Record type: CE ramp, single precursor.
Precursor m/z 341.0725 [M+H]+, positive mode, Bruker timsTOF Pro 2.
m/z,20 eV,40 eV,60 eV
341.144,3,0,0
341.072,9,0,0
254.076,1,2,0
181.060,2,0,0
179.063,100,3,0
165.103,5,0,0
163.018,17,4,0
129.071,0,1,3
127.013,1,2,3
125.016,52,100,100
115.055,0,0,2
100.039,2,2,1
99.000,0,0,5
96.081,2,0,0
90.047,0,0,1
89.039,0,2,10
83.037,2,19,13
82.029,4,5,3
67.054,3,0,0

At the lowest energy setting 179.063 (C11H12Cl+) is the base peak; at the highest, 125.016 (C7H6Cl+) is.
1. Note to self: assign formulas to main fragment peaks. 179.063 C11H12Cl+; 125.016 C7H6Cl+; 83.037 C4H5NO+
2. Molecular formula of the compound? C15H17ClN2O3S
3. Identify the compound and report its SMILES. c1cc(C(NS(=O)(=O)Cc2ccno2)C2CCC2)ccc1Cl
4. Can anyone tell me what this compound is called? N-[(4-chlorophenyl)(cyclobutyl)methyl]-1-(1,2-oxazol-5-yl)methanesulfonamide
